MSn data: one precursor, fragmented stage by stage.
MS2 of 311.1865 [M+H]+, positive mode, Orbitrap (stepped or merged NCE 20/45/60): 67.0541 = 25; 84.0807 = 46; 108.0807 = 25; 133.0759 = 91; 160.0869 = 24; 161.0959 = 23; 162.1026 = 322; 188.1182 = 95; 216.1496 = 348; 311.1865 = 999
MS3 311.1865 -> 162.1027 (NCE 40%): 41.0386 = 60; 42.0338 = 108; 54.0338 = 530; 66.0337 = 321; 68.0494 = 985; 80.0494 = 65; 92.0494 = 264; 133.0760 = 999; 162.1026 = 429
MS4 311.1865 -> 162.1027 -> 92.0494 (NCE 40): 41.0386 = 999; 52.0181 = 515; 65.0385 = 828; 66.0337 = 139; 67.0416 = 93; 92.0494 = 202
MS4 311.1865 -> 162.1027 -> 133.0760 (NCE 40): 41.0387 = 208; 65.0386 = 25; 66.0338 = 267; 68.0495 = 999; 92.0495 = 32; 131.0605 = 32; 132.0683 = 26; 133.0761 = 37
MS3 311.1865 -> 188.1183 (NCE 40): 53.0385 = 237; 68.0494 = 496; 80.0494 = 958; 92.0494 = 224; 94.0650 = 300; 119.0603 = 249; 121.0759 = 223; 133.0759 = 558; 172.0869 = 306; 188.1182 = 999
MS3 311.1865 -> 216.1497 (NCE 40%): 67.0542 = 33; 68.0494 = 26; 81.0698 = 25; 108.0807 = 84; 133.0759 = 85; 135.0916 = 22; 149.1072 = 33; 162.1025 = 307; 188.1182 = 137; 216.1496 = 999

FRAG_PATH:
C18H23N4O+ -(C9H11NO)-> C9H12N3+ -(C3H6N2)-> C6H6N+
C18H23N4O+ -(C9H11NO)-> C9H12N3+ -(CH3N)-> C8H9N2+
C18H23N4O+ -(C7H9NO)-> C11H14N3+
C18H23N4O+ -(C5H5NO)-> C13H18N3+
Anyone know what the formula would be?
C18H22N4O
SMILES:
Cc1cc(N2CCC(COc3ccccn3)C2)nc(C2CC2)n1
